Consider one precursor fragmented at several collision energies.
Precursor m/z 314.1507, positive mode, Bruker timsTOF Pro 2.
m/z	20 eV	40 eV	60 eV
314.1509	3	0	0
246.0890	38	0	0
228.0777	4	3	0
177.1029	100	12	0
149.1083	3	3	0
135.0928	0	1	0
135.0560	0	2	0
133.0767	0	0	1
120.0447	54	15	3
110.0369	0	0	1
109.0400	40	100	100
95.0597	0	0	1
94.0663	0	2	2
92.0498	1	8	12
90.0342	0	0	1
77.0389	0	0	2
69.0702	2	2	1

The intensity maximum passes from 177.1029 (C10H13N2O+) at low energy to 109.0400 (C5H5N2O+) at high energy.
What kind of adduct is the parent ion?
[M+H]+
Interpreted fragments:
246.0890 C12H12N3O3+; 177.1029 C10H13N2O+; 120.0447 C7H6NO+; 109.0400 C5H5N2O+; 92.0498 C6H6N+
Empirical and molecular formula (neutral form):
C17H19N3O3
Give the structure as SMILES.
Cc1cc(C(=O)Nc2cccc(C(=O)O)c2)nn1C(C)C1CC1
